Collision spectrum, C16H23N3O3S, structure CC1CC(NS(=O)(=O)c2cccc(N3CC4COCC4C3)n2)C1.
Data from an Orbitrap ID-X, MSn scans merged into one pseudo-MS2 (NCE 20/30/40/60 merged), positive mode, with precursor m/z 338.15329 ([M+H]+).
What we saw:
41.03852	10	C3H5+
55.05416	10	C4H7+
69.06973	38	C5H9+
80.04936	8	C5H6N+
81.05718	16	C5H7N+
83.04899	32	C5H7O+
94.06498	12	C6H8N+
119.06024	6	C7H7N2+
121.07591	52	C7H9N2+
122.07114	8
136.08684	7
159.09160	13	C10H11N2+
189.10219	62	C11H13N2O+
206.12883	48
270.09071	100	C11H16N3O3S+
338.15299	87	C16H24N3O3S+
